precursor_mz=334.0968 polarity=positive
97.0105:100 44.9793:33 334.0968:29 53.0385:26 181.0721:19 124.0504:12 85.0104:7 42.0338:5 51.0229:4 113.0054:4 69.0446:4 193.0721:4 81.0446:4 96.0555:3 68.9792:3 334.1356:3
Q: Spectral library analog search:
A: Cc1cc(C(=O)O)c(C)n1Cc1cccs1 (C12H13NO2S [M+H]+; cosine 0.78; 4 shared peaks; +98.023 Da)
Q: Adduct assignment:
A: [M+H]+
Q: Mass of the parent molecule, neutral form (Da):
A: 333.0896
Q: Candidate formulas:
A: C14H15N5O3S (-0.1 ppm), C16H16ClF4N (-3.7 ppm), C11H22ClFNO5P (-3.9 ppm), C11H21F2NO4S2 (+4.6 ppm); 35 CHNOPSFCl formulas within 5 ppm
Q: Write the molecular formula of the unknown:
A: C14H15N5O3S
Q: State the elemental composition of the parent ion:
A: C14H16N5O3S+
Q: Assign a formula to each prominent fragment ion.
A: 181.0721 C7H9N4O2+, 97.0105 C5H5S+, 85.0104 C4H5S+
Q: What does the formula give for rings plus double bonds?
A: 10
Q: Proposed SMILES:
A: Cn1c(=O)c2c(ncn2CC(=O)NCc2ccsc2)n(C)c1=O
Q: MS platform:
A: Orbitrap ID-X, MSn scans merged into one pseudo-MS2
Q: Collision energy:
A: merged NCE 20/30/40/60
